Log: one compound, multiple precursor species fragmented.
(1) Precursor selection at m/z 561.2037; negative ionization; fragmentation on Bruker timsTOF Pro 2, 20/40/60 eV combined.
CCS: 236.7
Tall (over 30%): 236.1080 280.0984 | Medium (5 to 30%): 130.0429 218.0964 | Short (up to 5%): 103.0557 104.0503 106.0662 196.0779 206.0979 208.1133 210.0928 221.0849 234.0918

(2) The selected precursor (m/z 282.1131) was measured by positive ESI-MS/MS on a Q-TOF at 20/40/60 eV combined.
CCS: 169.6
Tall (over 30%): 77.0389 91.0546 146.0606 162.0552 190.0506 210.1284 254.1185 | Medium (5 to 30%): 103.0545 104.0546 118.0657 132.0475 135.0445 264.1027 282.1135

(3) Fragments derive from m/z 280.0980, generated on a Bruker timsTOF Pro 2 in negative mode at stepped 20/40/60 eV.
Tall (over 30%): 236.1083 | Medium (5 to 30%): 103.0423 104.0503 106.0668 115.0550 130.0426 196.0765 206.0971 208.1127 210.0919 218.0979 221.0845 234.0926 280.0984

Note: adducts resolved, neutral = 281.1055 from 561.2037 as [2M-H]-, 281.1058 from 282.1131 as [M+H]+, 281.1053 from 280.0980 as [M-H]-.
formula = C17H15NO3
fragments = from the [M-H]- precursor, 236.1083 C16H14NO-, 218.0979 C16H12N-, 208.1127 C15H14N-, 130.0426 C9H6O-, 106.0668 C7H8N-
smiles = Cc1ccc(NC(=O)C2Cc3ccccc32)cc1C(=O)O
